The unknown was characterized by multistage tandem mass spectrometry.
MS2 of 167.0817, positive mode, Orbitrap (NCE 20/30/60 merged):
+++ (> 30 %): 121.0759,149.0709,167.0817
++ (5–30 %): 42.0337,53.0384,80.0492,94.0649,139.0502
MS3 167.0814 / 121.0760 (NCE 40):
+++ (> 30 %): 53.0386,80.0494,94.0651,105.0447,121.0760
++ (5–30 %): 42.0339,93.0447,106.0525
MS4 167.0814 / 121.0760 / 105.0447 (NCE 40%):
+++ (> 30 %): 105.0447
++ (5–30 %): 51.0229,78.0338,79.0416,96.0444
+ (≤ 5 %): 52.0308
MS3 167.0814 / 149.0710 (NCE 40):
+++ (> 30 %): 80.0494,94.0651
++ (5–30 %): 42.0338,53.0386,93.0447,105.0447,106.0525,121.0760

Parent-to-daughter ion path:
C8H11N2O2+, minus CH2O2 gives C7H9N2+, minus CH4 gives C6H5N2+
C8H11N2O2+, minus H2O gives C8H9N2O+
ADDUCT	[M+H]+
FORMULA	C8H10N2O2
SMILES	Cn1cc(C(=O)O)c(C2CC2)n1
